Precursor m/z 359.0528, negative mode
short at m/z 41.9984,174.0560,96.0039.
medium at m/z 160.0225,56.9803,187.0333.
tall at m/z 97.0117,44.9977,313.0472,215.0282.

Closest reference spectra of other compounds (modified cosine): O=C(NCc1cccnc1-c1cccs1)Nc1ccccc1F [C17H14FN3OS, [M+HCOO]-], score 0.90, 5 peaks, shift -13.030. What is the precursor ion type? [M+HCOO]-. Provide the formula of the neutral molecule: C16H14N2OS2. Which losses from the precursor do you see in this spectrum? CH2O2 (formic acid from the adduct) to 313.0472. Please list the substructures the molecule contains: amide; pyridine; thiophene. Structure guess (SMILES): Cc1ccc(C(=O)NCc2cncc(-c3cccs3)c2)s1. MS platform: Orbitrap ID-X, MSn scans merged into one pseudo-MS2. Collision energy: stepped or merged NCE 15/20/40/60.
